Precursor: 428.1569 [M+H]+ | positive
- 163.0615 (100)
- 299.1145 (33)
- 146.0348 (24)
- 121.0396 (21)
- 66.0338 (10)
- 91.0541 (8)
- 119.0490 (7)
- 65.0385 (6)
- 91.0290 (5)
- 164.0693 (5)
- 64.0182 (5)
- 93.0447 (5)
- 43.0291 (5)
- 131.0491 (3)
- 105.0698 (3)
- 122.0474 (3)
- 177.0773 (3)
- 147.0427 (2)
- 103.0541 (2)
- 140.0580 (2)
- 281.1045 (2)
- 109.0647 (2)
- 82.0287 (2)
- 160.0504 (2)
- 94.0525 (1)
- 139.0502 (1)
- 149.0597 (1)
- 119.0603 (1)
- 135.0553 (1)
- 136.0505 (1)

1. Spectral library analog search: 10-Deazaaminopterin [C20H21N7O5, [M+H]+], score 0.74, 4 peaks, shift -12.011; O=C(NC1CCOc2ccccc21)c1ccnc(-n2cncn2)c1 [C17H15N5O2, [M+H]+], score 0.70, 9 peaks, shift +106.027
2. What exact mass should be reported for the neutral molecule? 427.1492
3. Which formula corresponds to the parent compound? C20H21N5O6
4. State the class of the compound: Amino acids, peptides, and analogues
5. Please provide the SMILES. c1(CCc2ccc(C(=O)NC(CCC(=O)O)C(=O)O)cc2)c[nH]c2[nH]c(N)nc(=O)c12
6. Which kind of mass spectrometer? Orbitrap ID-X, MSn scans merged into one pseudo-MS2
7. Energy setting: merged NCE 20/30/40/60
